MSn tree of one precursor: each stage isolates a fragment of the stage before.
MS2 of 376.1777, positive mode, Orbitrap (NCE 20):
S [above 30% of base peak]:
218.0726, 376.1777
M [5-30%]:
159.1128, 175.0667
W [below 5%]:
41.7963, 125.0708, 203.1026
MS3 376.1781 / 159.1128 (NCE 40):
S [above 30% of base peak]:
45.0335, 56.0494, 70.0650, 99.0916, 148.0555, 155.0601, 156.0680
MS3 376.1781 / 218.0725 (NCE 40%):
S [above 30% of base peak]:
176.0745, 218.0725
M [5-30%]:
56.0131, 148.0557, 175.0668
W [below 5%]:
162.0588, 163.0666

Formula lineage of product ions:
C18H23FN5O3+, minus C11H8FN3O gives C7H15N2O2+
C18H23FN5O3+, minus C7H14N2O2 gives C11H9FN3O+
{"adduct": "[M+H]+", "formula": "C18H22FN5O3", "smiles": "COCC(=O)N1CCN(C(=O)NCc2ccc(-n3ccnc3)c(F)c2)CC1"}
